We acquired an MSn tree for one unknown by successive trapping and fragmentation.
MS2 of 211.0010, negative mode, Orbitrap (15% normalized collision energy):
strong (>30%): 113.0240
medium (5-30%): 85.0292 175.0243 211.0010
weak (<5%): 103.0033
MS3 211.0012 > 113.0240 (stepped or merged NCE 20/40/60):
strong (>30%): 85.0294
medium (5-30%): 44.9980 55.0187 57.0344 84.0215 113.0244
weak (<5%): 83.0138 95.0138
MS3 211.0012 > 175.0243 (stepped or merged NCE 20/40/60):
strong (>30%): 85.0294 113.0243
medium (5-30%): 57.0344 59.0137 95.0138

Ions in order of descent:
C6H8ClO6- -(CH3ClO3)-> C5H5O3-
C6H8ClO6- -(ClH)-> C6H7O6-
Adduct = [M+Cl]-
Formula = C6H8O6
Smiles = O=CC(O)C1OC(=O)C(O)C1O
Name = D-Glucurono-3,6-lactone
Reported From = Homo sapiens
